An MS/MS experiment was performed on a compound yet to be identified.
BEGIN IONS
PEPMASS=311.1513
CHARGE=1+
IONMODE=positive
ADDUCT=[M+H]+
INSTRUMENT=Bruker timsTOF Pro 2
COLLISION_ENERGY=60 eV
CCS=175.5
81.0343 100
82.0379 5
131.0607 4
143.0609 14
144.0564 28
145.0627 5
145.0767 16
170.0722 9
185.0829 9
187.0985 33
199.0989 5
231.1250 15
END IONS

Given [M+H]+, one obtains M = 311.1513 - 1.0073 = 310.1440 Da.
Mass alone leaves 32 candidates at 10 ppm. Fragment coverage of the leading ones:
C14H19FN4O3 -0.3 ppm, 87%
C17H18N4O2 +3.4 ppm, 96%
C14H22N4O2S -7.5 ppm, 87%
C10H15FN10O +8.4 ppm, 96%
Fragment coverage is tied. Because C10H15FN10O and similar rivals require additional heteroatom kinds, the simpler C17H18N4O2 is chosen (+3.4 ppm; RDBE 11).
Fragment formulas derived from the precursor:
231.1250 C12H15N4O+, loss of C5H4O
187.0985 C10H11N4+, loss of C7H8O2
144.0564 C8H6N3+, loss of C9H13NO2
143.0609 C9H7N2+, loss of C8H12N2O2
81.0343 C5H5O+, loss of C12H14N4O
Substructures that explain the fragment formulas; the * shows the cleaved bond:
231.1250 *Nc1nc(N2CCOCC2)nc2ccccc12
144.0564 *Nc1nc(*)nc2ccccc12
81.0343 *Cc1ccco1
Everything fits c1coc(CNc2nc(N3CCOCC3)nc3ccccc23)c1, a C17H18N4O2 molecule.
